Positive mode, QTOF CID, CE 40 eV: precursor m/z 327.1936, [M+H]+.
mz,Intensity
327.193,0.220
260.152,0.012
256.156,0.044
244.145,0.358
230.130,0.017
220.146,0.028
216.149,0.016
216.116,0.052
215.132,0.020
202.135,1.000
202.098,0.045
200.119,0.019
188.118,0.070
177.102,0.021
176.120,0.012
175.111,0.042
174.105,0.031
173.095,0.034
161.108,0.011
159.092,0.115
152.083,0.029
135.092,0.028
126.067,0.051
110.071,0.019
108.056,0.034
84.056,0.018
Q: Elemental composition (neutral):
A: C17H22N6O
Q: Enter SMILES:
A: c12nc(C3CC3)nc(N3CCOC(c4nncn4C)C3)c1CCC2
Q: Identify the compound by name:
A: 4-{2-cyclopropyl-5H,6H,7H-cyclopenta[d]pyrimidin-4-yl}-2-(4-methyl-4H-1,2,4-triazol-3-yl)morpholine
